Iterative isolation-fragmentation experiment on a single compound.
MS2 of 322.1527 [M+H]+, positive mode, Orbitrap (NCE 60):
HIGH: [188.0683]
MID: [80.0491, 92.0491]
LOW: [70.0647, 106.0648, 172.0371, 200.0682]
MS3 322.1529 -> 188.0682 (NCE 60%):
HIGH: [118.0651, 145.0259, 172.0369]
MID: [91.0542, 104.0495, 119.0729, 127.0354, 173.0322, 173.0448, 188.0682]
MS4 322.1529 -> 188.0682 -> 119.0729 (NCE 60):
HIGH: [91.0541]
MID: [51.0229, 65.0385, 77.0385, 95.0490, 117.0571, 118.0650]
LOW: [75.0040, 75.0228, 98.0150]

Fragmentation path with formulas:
C17H19F3N3+ -(C8H10N2)-> C9H9F3N+ -(CF3)-> C8H9N+
Neutral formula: C17H18F3N3. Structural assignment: FC(F)(F)c1cccc(N2CCN(Cc3ccncc3)CC2)c1. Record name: 1-[(pyridin-4-yl)methyl]-4-[3-(trifluoromethyl)phenyl]piperazine.
